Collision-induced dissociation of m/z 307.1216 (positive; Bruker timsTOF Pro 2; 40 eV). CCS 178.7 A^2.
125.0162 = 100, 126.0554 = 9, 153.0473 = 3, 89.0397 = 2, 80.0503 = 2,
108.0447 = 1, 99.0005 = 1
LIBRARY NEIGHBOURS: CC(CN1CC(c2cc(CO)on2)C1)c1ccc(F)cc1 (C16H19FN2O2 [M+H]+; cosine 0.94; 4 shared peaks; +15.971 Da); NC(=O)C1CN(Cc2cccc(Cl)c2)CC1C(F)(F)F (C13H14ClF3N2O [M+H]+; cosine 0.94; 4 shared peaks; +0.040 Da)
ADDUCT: [M+H]+
CANDIDATE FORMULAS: C12H20FN2O4P (-0.5 ppm), C13H20ClFN2O3 (-1.1 ppm), C16H19ClN2O2 (+2.7 ppm), C13H23Cl2F3 (+4.7 ppm), C9H21F3N4S2 (-5.4 ppm); 45 CHNOPSFCl formulas within 10 ppm
FORMULA: C16H19ClN2O2
FRAGMENTS: 126.0554 C6H8NO2+, 125.0162 C7H6Cl+
GROUPS: alcohol, tertiary amine, benzene ring, aryl chloride
SMILES: CC(CN1CC(c2cc(CO)on2)C1)c1cccc(Cl)c1
